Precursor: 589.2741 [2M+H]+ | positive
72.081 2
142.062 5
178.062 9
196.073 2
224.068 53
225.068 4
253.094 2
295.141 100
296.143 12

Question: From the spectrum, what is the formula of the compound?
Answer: C13H18N4O4
Question: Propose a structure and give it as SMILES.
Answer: CC(C)N1CC(C(=O)Nc2ccn(CC(=O)O)n2)CC1=O
Question: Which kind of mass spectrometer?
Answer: Bruker timsTOF Pro 2
Question: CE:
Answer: stepped 20/40/60 eV
Question: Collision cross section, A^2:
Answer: 232.9
